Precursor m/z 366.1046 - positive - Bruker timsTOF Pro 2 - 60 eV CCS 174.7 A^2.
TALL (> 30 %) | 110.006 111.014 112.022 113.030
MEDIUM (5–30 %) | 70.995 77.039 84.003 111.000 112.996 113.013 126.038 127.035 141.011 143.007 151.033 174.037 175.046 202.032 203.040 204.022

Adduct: [M+H]+
Formula: C17H20ClN3O2S
Groups: lactam; secondary amine; benzene ring; thiazole; aryl chloride
Smiles: CN1CC(NCc2csc(COc3ccc(Cl)cc3)n2)CCC1=O
